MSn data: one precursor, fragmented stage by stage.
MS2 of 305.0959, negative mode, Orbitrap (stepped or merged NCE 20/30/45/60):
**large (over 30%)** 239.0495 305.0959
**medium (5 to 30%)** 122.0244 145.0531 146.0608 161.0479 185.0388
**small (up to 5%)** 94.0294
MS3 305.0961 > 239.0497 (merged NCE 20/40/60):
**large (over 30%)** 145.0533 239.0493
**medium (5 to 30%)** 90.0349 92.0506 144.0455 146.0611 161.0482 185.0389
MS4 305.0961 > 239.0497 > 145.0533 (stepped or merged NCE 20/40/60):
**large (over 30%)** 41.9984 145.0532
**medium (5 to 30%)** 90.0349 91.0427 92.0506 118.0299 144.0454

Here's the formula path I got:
C15H17N2O3S- -(C5H6)-> C10H11N2O3S- -(CH4NO2S)-> C9H7NO-
Adduct: [M-H]-
Formula: C15H18N2O3S
Smiles: CNS(=O)(=O)c1ccc(NC(=O)C2CC3C=CC2C3)cc1
